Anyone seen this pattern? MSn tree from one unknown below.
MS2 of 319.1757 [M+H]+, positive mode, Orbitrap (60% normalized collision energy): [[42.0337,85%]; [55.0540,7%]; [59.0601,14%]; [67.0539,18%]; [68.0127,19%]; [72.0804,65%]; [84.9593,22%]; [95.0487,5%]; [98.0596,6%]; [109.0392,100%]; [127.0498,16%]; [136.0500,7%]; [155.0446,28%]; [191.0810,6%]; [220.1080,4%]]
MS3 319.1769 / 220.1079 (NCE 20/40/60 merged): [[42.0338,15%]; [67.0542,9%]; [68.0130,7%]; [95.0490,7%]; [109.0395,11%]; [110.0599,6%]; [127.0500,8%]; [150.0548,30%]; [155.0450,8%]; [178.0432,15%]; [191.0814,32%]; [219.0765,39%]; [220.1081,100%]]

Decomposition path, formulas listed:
C16H23N4O3+, minus C5H9NO gives C11H14N3O2+
formula	C16H22N4O3
smiles	N1(C(=O)c2cc(OC)ncn2)CCCC(C(=O)N2CCCC2)C1
